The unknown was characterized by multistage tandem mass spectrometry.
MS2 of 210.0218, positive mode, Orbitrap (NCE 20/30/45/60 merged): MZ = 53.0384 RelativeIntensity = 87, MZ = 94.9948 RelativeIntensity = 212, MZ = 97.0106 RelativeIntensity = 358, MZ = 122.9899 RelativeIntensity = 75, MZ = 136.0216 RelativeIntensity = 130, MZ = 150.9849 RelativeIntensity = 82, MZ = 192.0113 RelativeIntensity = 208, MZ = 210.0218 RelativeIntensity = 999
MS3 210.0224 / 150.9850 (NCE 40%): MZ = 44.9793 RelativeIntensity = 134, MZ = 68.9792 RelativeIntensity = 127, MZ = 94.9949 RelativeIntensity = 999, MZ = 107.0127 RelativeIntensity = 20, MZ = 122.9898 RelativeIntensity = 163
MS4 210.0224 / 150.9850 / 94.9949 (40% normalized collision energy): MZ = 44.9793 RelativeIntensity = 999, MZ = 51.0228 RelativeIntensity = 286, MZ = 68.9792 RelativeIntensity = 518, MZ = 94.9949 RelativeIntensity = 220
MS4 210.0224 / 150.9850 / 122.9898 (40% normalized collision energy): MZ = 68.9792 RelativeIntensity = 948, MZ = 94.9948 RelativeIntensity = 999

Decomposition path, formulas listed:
C9H8NO3S+, minus C2H5NO gives C7H3O2S+, minus C2O2 gives C5H3S+
C9H8NO3S+, minus C2H5NO gives C7H3O2S+, minus CO gives C6H3OS+
Adduct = [M+H]+
Formula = C9H7NO3S
Smiles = Cc1nc(-c2cc(C(=O)O)co2)cs1
